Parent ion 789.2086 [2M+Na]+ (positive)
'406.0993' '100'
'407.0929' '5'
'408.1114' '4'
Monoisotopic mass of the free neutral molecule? 383.1093. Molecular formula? C17H16F3N3O4. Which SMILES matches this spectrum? Fc1c(C(=O)N2CC(OC)CC2c2nc(C3CC3)no2)cc(F)c(F)c1O. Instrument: Bruker timsTOF Pro 2. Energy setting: 60 eV. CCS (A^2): 265.2.
